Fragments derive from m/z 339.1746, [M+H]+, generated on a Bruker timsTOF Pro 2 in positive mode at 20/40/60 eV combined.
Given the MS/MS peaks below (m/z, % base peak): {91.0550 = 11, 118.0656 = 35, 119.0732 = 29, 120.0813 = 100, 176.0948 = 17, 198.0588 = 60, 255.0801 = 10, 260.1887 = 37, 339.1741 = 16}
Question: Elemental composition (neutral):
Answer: C17H26N2O3S
Question: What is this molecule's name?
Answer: N-(2-methylphenyl)-N-[2-oxo-2-(2,2,3,3-tetramethylazetidin-1-yl)ethyl]methanesulfonamide
Question: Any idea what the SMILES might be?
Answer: Cc1ccccc1N(CC(=O)N1CC(C)(C)C1(C)C)S(C)(=O)=O
